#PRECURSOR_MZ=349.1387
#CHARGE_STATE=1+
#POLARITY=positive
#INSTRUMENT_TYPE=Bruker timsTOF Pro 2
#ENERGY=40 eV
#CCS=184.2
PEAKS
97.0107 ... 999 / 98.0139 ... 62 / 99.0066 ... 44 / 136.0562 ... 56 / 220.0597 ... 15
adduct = [M+H]+
formula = C18H21FN2O2S
smiles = O=C(CN(Cc1cccs1)c1ccc(F)cc1)NC1CCOCC1
